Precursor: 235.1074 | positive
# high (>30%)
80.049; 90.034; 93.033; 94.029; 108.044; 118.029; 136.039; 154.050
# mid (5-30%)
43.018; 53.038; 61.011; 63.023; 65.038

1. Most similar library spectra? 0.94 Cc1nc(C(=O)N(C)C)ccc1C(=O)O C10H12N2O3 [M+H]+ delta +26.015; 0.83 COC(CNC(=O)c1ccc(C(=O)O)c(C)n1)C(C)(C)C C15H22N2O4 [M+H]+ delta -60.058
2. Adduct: [M+H-H2O]+
3. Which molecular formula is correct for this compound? C12H16N2O4
4. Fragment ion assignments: 136.039 C7H6NO2+, 118.029 C7H4NO+, 108.044 C6H6NO+, 94.029 C5H4NO+, 90.034 C6H4N+, 80.049 C5H6N+, 53.038 C4H5+, 43.018 C2H3O+
5. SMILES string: Cc1nc(C(=O)N(C)CC(C)O)ccc1C(=O)O
6. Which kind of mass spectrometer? Orbitrap ID-X
7. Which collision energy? NCE 60
